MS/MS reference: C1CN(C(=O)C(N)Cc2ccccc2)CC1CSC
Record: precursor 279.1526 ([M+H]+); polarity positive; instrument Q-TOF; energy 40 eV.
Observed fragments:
77.039/0.05,84.081/0.19,91.054/0.03,93.070/0.06,103.054/0.26,120.081/1.00,132.085/0.33
Ion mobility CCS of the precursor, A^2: 167.2
